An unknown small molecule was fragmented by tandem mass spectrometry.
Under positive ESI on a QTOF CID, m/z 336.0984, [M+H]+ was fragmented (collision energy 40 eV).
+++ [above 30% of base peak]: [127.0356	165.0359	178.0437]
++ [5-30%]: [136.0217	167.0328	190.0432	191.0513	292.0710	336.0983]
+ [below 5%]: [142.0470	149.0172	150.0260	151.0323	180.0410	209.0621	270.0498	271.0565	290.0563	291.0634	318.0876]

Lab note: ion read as [M+H]+, so M = 336.0984 - 1.0073 = 335.0911 Da.
Elemental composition C16H15F2N3OS (+2.2 ppm, RDBE 10), picked from 77 formulas within 10 ppm.
Fragment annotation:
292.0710 C14H12F2N3S+, loss of C2H4O
209.0621 C9H11N3OS+, loss of C7H5F2
190.0432 C9H8N3S+, loss of C7H8F2O
178.0437 C8H8N3S+, loss of C8H8F2O
127.0356 C7H5F2+, loss of C9H11N3OS
Fragment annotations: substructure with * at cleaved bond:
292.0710 *n1nc(-c2cccs2)cc1NCc1cc(F)ccc1F
209.0621 *Nc1cc(-c2cccs2)nn1CCO
127.0356 *Cc1cc(F)ccc1F
Verdict: 2-(5-{[(2,5-difluorophenyl)methyl]amino}-3-(thiophen-2-yl)-1H-pyrazol-1-yl)ethan-1-ol, formula C16H15F2N3OS, SMILES OCCn1nc(-c2cccs2)cc1NCc1cc(F)ccc1F.
